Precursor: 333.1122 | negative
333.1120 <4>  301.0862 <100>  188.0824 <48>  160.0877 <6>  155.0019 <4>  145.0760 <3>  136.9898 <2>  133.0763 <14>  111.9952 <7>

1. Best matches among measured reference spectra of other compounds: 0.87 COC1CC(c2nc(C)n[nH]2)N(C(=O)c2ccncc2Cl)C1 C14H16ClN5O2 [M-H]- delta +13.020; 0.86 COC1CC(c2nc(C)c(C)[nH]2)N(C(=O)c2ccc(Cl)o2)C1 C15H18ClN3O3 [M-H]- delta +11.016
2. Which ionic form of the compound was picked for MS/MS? [M-H]-
3. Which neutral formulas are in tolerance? C16H19ClN4O2 (-0.5 ppm), C15H23ClO6 (+3.5 ppm), C12H25F2O4PS (+4.6 ppm), C17H14N6O2 (+4.9 ppm), C15H20F2O6 (-9.9 ppm); 74 CHNOPSFCl formulas within 10 ppm
4. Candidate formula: C16H19ClN4O2
5. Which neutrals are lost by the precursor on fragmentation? CH4O (methanol) to 301.0862
6. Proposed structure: COC1CC(c2nc(C)c(C)[nH]2)N(C(=O)c2ccncc2Cl)C1
7. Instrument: Bruker timsTOF Pro 2
8. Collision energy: 20/40/60 eV combined
9. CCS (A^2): 175.4
